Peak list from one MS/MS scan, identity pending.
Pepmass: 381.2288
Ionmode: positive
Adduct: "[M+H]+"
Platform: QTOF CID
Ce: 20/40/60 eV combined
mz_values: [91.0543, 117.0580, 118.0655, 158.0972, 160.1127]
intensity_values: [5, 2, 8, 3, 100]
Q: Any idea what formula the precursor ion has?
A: C22H29N4O2+
Q: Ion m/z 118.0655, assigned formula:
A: C8H8N+
Q: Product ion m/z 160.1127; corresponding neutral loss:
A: C11H15N3O2
Q: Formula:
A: C22H28N4O2
Q: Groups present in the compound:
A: amide; aniline nitrogen; benzene ring; pyridine; morpholine; pyrrolidine
Q: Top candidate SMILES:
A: CN(Cc1ccccc1N1CCCC1)C(=O)c1cc(N2CCOCC2)ccn1
